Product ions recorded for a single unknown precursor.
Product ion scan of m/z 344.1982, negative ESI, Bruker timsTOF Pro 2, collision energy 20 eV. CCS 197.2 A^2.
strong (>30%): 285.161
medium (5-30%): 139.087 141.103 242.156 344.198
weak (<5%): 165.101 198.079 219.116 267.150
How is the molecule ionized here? [M-H]-
What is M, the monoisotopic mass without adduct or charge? 345.2052
Looking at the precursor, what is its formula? C19H26N3O3-
Annotation, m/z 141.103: C7H13N2O-
Which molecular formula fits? C19H27N3O3
Anyone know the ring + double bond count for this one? 8
Structural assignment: CC(=O)NC(CC(=O)N(CC(N)=O)C1CCCC1)c1ccc(C)cc1
